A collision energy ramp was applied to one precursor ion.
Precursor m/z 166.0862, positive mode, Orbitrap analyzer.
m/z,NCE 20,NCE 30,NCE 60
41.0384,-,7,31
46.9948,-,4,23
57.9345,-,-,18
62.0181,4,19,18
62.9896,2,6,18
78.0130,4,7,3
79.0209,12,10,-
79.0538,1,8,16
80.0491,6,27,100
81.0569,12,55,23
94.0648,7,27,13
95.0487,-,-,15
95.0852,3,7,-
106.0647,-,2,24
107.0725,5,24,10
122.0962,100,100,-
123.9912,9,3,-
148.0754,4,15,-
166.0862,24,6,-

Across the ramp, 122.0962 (C8H12N+) is the base peak at the low end and 80.0491 (C5H6N+) at the high end.
1. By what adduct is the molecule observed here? [M+H]+
2. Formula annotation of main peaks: 148.0754 C9H10NO+, 122.0962 C8H12N+, 107.0725 C7H9N+, 106.0647 C7H8N+, 94.0648 C6H8N+, 81.0569 C5H7N+, 80.0491 C5H6N+, 41.0384 C3H5+
3. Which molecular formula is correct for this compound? C9H11NO2
4. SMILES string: c1(C(=O)O)ccn(C2CC2)c1C
